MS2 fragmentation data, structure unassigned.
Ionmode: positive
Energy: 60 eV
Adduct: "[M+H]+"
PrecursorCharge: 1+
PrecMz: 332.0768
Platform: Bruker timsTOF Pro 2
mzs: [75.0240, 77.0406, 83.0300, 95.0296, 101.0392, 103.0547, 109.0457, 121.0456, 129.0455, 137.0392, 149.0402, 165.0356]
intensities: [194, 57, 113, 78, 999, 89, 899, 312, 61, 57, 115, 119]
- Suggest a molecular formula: C14H15F2NO4S
- Groups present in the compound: alcohol; sulfonamide; benzene ring; pyrrolidine; furan; aryl fluoride
- SMILES: Cc1c(S(=O)(=O)N2CC(F)CC2CO)oc2ccc(F)cc12
